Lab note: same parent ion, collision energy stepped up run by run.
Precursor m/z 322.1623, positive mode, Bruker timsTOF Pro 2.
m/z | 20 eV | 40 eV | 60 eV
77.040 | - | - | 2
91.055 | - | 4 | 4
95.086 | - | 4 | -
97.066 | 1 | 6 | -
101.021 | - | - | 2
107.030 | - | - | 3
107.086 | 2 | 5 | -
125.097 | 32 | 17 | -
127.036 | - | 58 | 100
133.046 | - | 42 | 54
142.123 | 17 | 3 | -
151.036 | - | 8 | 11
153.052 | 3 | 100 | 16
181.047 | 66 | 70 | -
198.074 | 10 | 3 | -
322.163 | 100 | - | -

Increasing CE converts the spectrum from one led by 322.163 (C18H22F2NO2+) to one led by 127.036 (C7H5F2+).
1. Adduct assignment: [M+H]+
2. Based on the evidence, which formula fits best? C18H21F2NO2
3. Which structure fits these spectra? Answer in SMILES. CC1(C)C(NC(=O)C2CC2c2c(F)cccc2F)C2CCOC21
